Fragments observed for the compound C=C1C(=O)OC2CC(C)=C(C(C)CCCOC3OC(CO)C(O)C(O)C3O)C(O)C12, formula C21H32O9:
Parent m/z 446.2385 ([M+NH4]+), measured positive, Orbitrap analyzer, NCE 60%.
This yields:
69.070, 0.40 [C5H9+]
85.065, 0.56 [C5H9O+]
105.070, 0.56 [C8H9+]
117.070, 0.35 [C9H9+]
119.085, 0.41 [C9H11+]
129.070, 0.59 [C10H9+]
133.065, 0.26 [C9H9O+]
143.085, 1.00 [C11H11+]
145.101, 0.25 [C11H13+]
147.080, 0.34 [C10H11O+]
157.101, 0.48 [C12H13+]
161.096, 0.35 [C11H13O+]
175.075, 0.51 [C11H11O2+]
185.133, 0.88 [C14H17+]
189.091, 0.33 [C12H13O2+]
203.143, 0.32 [C14H19O+]
